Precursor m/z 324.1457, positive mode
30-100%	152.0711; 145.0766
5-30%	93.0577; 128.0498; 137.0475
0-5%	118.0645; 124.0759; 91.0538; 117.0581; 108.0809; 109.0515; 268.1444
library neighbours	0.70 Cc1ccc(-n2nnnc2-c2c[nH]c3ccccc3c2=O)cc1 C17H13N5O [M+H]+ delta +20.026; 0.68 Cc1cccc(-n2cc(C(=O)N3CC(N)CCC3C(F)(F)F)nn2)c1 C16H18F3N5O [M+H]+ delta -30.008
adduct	[M+H]+
neutral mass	323.1382
candidate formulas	C17H17N5O2 (+0.6 ppm), C13H22FNO7 (+1.2 ppm), C14H23F2NO3S (+5.4 ppm), C8H20F3N5O5 (-10.0 ppm); 34 CHNOPSFCl formulas within 10 ppm
formula	C17H17N5O2
precursor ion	C17H18N5O2+
rdbe	12
smiles	CCc1cnccc1C(=O)Nc1ccc(-n2cc(CO)nn2)cc1
instrument	Bruker timsTOF Pro 2
collision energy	20/40/60 eV combined
ccs	188.2
